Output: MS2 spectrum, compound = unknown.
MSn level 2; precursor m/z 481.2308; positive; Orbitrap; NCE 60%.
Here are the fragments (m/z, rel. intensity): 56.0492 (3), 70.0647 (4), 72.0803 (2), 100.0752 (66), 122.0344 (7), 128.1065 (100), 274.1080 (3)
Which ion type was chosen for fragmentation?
[M+H]+
The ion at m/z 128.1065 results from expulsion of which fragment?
C16H15N7O3
Which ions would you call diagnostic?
100.0752 = methylene-morpholinium
Neutral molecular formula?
C23H28N8O4
Class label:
Benzodiazines
Functional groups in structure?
methoxy; tertiary amine; aniline nitrogen; benzene ring; morpholine; pyrimidine
Suggested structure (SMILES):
COc1c(OCCCN2CCOCC2)ccc2c3n(c(=NC(=O)c4cnc(N)nc4)nc12)CCN3
Structure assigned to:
Copanlisib
